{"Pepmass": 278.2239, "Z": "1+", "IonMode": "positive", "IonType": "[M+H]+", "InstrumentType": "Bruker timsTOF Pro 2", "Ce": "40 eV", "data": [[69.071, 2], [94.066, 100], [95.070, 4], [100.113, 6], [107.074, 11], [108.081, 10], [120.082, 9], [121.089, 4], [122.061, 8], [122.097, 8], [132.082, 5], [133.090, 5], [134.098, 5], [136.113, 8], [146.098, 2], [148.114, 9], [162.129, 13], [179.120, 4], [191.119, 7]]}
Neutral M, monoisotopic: 277.2154
Suggest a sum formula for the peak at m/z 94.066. C6H8N+
Composition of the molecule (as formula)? C16H27N3O
RDBE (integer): 5
Functional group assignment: urea
Molecular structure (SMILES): CC(CCc1cccn1C)NC(=O)N(C)C(C)C1CC1
